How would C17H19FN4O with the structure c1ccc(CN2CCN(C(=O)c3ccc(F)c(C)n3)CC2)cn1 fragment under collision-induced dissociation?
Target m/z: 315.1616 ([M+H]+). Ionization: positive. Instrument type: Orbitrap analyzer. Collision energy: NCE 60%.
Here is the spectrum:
strong (>30%): 92.0491 94.0648 128.0503
medium (5-30%): 65.0382 84.0678 93.0570 137.0507 156.0453
weak (<5%): 67.0539 110.0397 110.0597 181.0773 207.0931
